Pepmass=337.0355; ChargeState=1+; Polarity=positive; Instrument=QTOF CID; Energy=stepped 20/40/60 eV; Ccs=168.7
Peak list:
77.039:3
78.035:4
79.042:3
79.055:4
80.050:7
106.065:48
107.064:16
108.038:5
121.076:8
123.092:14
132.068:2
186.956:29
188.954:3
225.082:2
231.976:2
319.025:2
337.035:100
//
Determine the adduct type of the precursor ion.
[M+H]+
Formula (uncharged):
C15H14BrFN2O
Tentative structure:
C(C)(NC(=O)Cc1ccc(F)cc1Br)c1cccnc1
Compound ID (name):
2-(2-bromo-4-fluorophenyl)-N-[1-(pyridin-3-yl)ethyl]acetamide
